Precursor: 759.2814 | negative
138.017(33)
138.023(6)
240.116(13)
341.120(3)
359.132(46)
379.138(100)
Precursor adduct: [2M-H]-
Top-ranked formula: C21H18F2N4O
Which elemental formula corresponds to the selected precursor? C42H35F4N8O2-
Which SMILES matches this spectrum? N#Cc1cc(F)c(C(=O)N2CCC(Cc3nc4ccccc4[nH]3)CC2)c(F)c1
Instrument: Bruker timsTOF Pro 2
Collision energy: 60 eV
Collision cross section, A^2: 271.1
